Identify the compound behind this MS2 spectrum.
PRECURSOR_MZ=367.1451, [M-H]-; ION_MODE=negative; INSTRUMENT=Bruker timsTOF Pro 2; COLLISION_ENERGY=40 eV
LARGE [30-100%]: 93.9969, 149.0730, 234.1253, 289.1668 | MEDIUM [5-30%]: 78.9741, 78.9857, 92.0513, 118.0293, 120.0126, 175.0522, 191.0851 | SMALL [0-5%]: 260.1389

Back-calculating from [M-H]-, 367.1451 + 1.0073 yields a neutral mass of 368.1524 Da.
Formula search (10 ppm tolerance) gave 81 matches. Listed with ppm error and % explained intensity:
C15H22FN6O2P -0.6 ppm, 100%
C16H24N4O4S +1.5 ppm, 100%
C14H29N2O5PS -3.0 ppm, 99%
C10H25N8O3PS +4.3 ppm, 100%
Tied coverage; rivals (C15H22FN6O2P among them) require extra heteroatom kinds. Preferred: C16H24N4O4S, +1.5 ppm, RDBE 7.
Explained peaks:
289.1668 C15H21N4O2-, loss of CH2O2S
234.1253 C12H16N3O2-, loss of C4H7NO2S
191.0851 C7H15N2O2S-, loss of C9H8N2O2
175.0522 C9H7N2O2-, loss of C7H16N2O2S
149.0730 C8H9N2O-, loss of C8H14N2O3S
120.0126 C3H6NO2S-, loss of C13H17N3O2
93.9969 CH4NO2S-, loss of C15H19N3O2
92.0513 C6H6N-, loss of C10H17N3O4S
78.9857 CH3O2S-, loss of C15H20N4O2
The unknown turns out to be 3-[2-(4-methanesulfonyl-1,4-diazepan-1-yl)acetamido]-N-methylbenzamide; its formula is C16H24N4O4S and its SMILES is CNC(=O)c1cccc(NC(=O)CN2CCCN(S(C)(=O)=O)CC2)c1.
